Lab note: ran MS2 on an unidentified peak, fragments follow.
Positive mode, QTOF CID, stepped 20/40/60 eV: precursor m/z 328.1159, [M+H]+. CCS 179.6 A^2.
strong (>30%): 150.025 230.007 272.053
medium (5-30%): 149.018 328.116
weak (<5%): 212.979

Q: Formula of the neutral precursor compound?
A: C14H21N3O2S2
Q: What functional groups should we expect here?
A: sulfonamide, thioether, benzene ring, imidazole
Q: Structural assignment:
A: n1c(SC(C)CC)n(CCC)c2ccc(S(N)(=O)=O)cc12
Q: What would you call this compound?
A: 2-(butan-2-ylsulfanyl)-1-propyl-1H-1,3-benzodiazole-5-sulfonamide
